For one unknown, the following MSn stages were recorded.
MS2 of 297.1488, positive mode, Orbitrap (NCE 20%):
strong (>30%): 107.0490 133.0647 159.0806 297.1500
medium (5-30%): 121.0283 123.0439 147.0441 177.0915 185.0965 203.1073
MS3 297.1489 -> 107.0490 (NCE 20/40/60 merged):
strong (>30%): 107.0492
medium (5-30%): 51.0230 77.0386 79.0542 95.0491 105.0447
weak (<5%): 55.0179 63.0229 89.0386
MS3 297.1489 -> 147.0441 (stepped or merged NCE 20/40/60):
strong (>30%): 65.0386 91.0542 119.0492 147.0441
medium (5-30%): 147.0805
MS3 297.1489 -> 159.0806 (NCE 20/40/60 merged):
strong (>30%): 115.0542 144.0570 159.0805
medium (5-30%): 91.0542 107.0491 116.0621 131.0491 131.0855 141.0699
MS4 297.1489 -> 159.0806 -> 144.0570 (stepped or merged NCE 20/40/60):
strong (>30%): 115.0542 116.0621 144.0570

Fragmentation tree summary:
C19H21O3+ -(C12H14O2)-> C7H7O+
C19H21O3+ -(C10H14O)-> C9H7O2+
C19H21O3+ -(C8H10O2)-> C11H11O+ -(CH3)-> C10H8O+
{"adduct": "[M+H]+", "formula": "C19H20O3", "smiles": "O=C(C=Cc1ccc(O)cc1)CCCCc1ccc(O)cc1"}
